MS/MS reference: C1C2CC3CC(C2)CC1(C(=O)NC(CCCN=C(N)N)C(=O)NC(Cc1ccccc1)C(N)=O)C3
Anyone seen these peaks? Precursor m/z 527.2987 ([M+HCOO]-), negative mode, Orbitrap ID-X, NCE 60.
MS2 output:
[421.2599 44] <C25H33N4O2->
[334.2245 8] <C17H28N5O2->
[330.2049 18]
[292.2019 100] <C16H26N3O2->
[284.1506 8]
[275.1750 9]
[272.1393 29] <C15H18N3O2->
[259.1551 12]
[242.1291 36] <C14H16N3O->
[225.1021 7]
[213.1027 8] <C13H13N2O->
[178.1232 23] <C11H16NO->
[173.0715 6] <C10H9N2O->
[146.0604 7] <C9H8NO->
[130.0979 18]
